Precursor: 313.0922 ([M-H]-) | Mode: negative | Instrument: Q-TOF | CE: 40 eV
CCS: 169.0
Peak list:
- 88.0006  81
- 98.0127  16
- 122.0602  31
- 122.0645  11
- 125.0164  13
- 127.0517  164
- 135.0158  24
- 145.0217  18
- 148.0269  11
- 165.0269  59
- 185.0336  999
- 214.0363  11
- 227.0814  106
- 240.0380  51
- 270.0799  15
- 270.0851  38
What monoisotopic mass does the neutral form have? 314.0991. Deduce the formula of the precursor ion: C13H12F3N4O2-. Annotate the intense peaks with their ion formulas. 270.0851 C12H11F3N3O-; 185.0336 C8H4F3N2-; 165.0269 C8H3F2N2-; 127.0517 C5H7N2O2-. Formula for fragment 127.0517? C5H7N2O2-. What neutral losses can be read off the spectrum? CHNO (isocyanic acid) to 270.0851. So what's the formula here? C13H13F3N4O2. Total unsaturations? 8. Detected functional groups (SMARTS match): amide; pyridine; imidazole; trifluoromethyl. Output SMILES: c1cc2nc(C(F)(F)F)cn2cc1C(=O)NC(CC)C(N)=O.
